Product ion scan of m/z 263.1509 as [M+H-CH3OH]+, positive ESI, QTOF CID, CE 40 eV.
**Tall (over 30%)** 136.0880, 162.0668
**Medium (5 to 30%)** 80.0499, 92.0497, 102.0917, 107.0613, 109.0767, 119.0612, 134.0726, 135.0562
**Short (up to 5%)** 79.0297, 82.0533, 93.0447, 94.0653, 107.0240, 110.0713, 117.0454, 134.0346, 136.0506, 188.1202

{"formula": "C14H22N4O3", "smiles": "CCC(NC(=O)Nc1ccc(C2CC2)nn1)C(OC)OC"}
